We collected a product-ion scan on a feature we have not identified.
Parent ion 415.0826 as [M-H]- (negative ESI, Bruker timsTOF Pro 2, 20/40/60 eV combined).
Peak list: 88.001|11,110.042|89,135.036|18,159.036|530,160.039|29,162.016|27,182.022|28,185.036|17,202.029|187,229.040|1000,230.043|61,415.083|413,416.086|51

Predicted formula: C20H12F4N4O2
Putative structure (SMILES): O=C(Nc1ccc(-c2cnco2)cc1)c1cnn(-c2ccc(F)cc2)c1C(F)(F)F
